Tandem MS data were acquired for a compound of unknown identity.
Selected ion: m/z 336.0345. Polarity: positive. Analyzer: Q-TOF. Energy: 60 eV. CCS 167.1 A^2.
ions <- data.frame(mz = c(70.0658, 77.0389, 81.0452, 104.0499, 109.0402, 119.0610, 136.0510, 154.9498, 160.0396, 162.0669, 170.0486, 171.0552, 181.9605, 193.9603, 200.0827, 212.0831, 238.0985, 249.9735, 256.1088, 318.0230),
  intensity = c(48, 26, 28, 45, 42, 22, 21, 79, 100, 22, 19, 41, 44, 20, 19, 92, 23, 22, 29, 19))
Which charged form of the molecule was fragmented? [M+H]+. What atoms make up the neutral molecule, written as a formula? C14H14BrN3O2. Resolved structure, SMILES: OC1CCN(c2cc(Oc3ccccc3Br)ncn2)C1.
